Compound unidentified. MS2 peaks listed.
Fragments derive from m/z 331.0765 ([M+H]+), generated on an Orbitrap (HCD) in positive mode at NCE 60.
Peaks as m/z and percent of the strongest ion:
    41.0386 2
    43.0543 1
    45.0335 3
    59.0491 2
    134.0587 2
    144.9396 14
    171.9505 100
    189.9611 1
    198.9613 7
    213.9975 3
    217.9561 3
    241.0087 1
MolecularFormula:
C12H19BrN4O2
Which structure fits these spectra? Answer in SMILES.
COCCCNC(=O)c1nc(NC(C)C)ncc1Br
